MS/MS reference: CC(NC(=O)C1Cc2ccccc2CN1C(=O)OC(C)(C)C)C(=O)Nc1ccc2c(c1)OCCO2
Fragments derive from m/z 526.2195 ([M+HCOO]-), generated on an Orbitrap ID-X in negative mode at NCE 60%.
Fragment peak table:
intense, >30%: [201.0652]
moderate, 5-30%: [115.0543 122.0237]
faint, <5%: [41.9980 158.0598 193.0602 199.0497 212.0700 221.0915 247.0705]
